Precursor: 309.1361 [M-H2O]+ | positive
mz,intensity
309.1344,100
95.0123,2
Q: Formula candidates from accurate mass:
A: C19H21NO4 (+0.5 ppm), C13H27Cl2N3O2 (-2.5 ppm), C16H22FNO5 (-3.0 ppm); 18 CHNOPSFCl formulas within 5 ppm
Q: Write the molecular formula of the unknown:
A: C19H21NO4
Q: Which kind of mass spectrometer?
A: Orbitrap ID-X
Q: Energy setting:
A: 20% (normalized)
